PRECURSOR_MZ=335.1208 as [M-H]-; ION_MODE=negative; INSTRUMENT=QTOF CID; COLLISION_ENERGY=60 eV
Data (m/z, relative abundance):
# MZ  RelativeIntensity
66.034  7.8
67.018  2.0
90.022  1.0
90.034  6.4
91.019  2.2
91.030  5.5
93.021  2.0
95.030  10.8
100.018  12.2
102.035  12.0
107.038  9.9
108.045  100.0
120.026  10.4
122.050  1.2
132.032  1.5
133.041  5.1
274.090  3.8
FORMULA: C20H17FN2O2
SMILES: c1cccc(C(NC(=O)c2ccc(C)[nH]c2=O)c2ccc(F)cc2)c1
NAME: N-[(4-fluorophenyl)(phenyl)methyl]-6-methyl-2-oxo-1,2-dihydropyridine-3-carboxamide
